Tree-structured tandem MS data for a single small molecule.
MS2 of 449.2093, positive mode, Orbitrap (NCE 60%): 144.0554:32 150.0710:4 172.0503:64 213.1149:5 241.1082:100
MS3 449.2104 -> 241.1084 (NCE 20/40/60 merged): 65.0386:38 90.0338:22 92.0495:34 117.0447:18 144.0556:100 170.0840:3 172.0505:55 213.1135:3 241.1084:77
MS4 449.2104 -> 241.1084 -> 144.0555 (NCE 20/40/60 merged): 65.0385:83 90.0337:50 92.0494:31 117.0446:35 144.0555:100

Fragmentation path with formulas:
C24H26FN6O2+ -(C11H13FN2O)-> C13H13N4O+
What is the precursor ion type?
[M+H]+
Q: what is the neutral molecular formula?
C24H25FN6O2
Structure, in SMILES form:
CC(C)c1nnc2c(=O)n(CC(=O)N3CCN(c4ccc(F)cc4)CC3)c3ccccc3n12
